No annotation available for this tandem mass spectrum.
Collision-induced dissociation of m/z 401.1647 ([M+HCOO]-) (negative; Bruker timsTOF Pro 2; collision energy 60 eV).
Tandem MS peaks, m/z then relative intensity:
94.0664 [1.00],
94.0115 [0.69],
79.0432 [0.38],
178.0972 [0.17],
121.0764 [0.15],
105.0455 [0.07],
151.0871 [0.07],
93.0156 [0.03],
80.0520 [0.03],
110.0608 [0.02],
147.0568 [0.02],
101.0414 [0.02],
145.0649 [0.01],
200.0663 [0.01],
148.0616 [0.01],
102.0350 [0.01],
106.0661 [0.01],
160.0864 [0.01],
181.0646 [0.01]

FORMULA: C16H22F2N4O3
SMILES: CNC(=O)C1CN(C(=O)C(F)(F)C2(O)CCC2)CC1c1cnn(C)c1
